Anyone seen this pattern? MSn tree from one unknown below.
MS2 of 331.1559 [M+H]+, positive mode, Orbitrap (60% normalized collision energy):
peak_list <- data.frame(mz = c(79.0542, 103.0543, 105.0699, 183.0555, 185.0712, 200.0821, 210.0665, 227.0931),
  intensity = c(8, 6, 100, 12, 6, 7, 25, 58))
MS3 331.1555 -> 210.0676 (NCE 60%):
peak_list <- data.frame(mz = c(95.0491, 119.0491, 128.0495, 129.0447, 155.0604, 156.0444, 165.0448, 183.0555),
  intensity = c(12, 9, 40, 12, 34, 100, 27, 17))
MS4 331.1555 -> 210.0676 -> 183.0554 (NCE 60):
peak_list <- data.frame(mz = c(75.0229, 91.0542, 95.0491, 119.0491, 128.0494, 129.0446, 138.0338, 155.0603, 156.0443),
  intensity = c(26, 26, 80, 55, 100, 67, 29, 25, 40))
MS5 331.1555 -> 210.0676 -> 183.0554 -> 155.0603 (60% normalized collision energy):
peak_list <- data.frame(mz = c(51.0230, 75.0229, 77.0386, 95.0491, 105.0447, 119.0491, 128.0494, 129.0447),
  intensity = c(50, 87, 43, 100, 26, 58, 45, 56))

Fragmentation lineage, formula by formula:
C20H19N4O+ -(C8H11N)-> C12H8N3O+ -(CHN)-> C11H7N2O+ -(CO)-> C10H7N2+
Which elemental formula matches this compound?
C20H18N4O
Class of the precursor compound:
Substituted pyrroles
Elucidated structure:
CC(Nc1ncnc2[nH]c(-c3ccc(O)cc3)cc12)c1ccccc1
